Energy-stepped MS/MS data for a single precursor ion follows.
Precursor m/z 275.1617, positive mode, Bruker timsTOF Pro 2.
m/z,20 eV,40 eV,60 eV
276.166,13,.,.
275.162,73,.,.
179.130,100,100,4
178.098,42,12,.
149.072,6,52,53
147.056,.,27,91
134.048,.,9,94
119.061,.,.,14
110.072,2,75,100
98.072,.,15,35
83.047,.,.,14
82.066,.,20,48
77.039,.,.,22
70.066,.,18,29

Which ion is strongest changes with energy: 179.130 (C9H15N4+) at the low end, 110.072 (C5H8N3+) at the high end.
1. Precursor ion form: [M+H]+
2. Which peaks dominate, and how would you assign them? 179.130 C9H15N4+; 178.098 C9H12N3O+; 149.072 C8H9N2O+; 147.056 C8H7N2O+; 119.061 C7H7N2+; 110.072 C5H8N3+; 98.072 C4H8N3+; 82.066 C5H8N+
3. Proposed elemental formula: C13H18N6O
4. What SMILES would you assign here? C1CCC(c2ccc(O)nn2)N1Cc1n[nH]c(CC)n1
5. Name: 6-{1-[(5-ethyl-1H-1,2,4-triazol-3-yl)methyl]pyrrolidin-2-yl}pyridazin-3-ol
